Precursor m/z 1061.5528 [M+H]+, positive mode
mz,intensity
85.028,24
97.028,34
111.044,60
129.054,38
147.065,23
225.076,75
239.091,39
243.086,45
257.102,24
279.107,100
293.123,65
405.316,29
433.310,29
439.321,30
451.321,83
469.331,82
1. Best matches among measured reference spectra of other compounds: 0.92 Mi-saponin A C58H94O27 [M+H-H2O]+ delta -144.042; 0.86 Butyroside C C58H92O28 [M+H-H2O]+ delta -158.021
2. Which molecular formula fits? C52H84O22
3. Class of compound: Lipids and lipid-like molecules > Prenol lipids > Triterpenoids
4. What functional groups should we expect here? ester; alcohol; glycoside
5. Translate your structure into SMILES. CC1OC(OC2C(O)COC(OC3C(C)OC(OC4C(OC(=O)C56CCC(C)(C)CC5C5=CCC7C8(C)CC(O)C(O)C(C)(CO)C8C(O)CC7(C)C5(C)CC6)OCC(O)C4O)C(O)C3O)C2O)C(O)C(O)C1O
6. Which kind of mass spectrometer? Orbitrap ID-X
7. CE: 20% (normalized)
